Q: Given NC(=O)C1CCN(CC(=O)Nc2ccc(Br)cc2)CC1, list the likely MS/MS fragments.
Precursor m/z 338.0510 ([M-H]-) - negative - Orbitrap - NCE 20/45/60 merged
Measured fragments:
large (above 30% of base peak): 338.0496 [C14H17BrN3O2-]	169.9610 [C6H5BrN-]	78.9185 [Br-]
medium (5-30%): 139.0874 [C7H11N2O-]
small (below 5%): 167.0821 [C8H11N2O2-]	41.9982 [CNO-]
